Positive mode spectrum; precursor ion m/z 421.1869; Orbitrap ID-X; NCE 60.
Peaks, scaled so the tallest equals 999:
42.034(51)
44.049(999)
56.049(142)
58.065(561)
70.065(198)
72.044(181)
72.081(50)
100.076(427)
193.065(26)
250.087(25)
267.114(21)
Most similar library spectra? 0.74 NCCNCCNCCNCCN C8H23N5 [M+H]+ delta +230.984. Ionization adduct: [M+H]+. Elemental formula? C23H24N4O4. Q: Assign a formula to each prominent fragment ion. 100.076 C5H10NO+, 72.044 C3H6NO+, 70.065 C4H8N+, 58.065 C3H8N+, 44.049 C2H6N+. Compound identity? brensocatib. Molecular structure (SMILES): Cn1c(=O)oc2ccc(-c3ccc(CC(C#N)NC(=O)C4CNCCCO4)cc3)cc21.
